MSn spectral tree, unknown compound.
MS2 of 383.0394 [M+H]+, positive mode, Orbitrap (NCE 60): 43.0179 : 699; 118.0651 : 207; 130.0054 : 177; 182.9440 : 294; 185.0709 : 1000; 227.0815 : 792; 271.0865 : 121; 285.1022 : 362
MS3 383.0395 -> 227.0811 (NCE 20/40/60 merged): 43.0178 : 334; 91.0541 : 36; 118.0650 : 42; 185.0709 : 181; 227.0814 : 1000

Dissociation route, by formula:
C19H16BrN2O2+ -(C6H5Br)-> C13H11N2O2+
Formula: C19H15BrN2O2
Smiles: n1(-c2cccc(C)c2)cc(C(=O)c2cccc(Br)c2)c(C(C)=O)n1
